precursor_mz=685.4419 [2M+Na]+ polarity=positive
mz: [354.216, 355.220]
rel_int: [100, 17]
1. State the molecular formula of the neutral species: C19H29N3O2
2. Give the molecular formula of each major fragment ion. 354.216 C19H29N3NaO2+
3. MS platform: Bruker timsTOF Pro 2
4. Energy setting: 60 eV
5. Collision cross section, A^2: 275.5
